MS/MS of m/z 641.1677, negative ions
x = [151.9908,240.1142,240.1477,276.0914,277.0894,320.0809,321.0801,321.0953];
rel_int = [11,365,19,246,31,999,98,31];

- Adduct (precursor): [2M-H]-
- Formula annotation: C15H16ClN3O3
- Deduced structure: CC(C)c1cc(C(=O)Nc2cc(Cl)cc(C(=O)O)c2)n(C)n1
- Instrument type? Bruker timsTOF Pro 2
- Energy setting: 40 eV
- Collision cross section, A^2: 257.2
